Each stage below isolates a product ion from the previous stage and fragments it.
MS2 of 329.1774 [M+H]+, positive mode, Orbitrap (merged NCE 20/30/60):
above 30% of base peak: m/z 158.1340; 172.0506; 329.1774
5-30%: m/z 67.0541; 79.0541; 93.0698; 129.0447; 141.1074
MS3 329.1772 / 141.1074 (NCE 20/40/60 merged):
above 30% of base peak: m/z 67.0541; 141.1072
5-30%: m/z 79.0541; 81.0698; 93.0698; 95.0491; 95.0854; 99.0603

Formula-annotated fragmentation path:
C18H22FN4O+, minus C9H8N4O gives C9H14F+
Question: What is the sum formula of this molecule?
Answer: C18H21FN4O
Question: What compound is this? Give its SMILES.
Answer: O=C(Nc1cc2ccccc2nn1)N1C2CCC1CC(CCF)C2
